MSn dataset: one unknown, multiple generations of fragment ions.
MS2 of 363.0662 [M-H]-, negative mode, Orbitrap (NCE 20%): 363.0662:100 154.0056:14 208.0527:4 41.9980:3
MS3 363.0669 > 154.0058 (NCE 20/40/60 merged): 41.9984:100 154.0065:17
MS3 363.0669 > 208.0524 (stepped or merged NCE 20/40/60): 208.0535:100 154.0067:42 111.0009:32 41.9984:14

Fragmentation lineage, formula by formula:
C18H17Cl2N2O2- -(C11H12ClNO)-> C7H5ClNO-
C18H17Cl2N2O2- -(C7H6ClNO)-> C11H11ClNO-
- Predicted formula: C18H18Cl2N2O2
- Structure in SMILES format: O=C(NCCCCNC(=O)c1cccc(Cl)c1)c1cccc(Cl)c1
